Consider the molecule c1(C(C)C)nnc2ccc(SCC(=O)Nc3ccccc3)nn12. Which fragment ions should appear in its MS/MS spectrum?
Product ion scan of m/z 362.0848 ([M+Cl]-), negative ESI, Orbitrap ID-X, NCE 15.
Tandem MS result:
strong (>30%): 326.1070
medium (5-30%): 161.0826 207.0700 252.1246 362.0839
weak (<5%): 193.0546
